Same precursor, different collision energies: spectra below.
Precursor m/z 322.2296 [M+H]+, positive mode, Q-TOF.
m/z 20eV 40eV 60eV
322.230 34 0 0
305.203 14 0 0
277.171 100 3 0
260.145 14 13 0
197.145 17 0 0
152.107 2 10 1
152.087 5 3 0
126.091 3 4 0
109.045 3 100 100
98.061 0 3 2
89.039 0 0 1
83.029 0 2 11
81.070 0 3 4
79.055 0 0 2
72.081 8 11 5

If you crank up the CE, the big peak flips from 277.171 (C16H22FN2O+) to 109.045 (C7H6F+).
{"formula": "C18H28FN3O", "smiles": "CN(C)CCN(Cc1ccc(F)cc1)C(=O)C1CCCC(N)C1"}
